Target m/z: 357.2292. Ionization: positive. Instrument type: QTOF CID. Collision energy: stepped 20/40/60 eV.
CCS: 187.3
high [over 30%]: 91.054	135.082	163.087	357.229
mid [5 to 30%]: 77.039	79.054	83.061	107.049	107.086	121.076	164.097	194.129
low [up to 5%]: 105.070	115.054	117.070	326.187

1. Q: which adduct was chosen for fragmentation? [M+H]+
2. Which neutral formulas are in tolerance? C20H28N4O2 (+2.0 ppm), C16H34ClFN2O3 (-6.4 ppm), C18H27F3N4 (+8.8 ppm), C10H32N10S2 (-9.4 ppm); 35 CHNOPSFCl formulas within 10 ppm
3. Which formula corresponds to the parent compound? C20H28N4O2
4. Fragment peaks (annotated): 163.087 C9H11N2O+, 135.082 C9H11O+, 91.054 C7H7+
5. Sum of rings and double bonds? 9
6. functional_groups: lactam; secondary amine; benzene ring; imidazole
7. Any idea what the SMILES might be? CCOc1ccccc1CNCC1CCC(=O)N(C)C1c1nccn1C
